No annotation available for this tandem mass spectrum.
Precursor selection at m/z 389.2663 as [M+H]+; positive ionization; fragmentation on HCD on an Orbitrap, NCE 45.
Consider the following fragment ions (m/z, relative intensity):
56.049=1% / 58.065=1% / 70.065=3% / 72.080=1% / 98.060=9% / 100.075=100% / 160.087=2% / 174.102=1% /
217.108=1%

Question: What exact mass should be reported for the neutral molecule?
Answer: 388.2587
Question: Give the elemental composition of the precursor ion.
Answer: C20H33N6O2+
Question: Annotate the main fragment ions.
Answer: 100.075 C5H10NO+; 98.060 C5H8NO+
Question: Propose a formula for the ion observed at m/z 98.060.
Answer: C5H8NO+
Question: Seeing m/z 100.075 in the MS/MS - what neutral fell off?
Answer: C15H23N5O
Question: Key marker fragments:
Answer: 100.075 = methylene-morpholinium; 70.065 = pyrrolinium (proline/pyrrolidine immonium)
Question: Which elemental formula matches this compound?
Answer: C20H32N6O2
Question: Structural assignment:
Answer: CN1CC(c2ccnc(N)n2)C2(C1)CN(C(=O)C(C)(C)CN1CCOCC1)C2
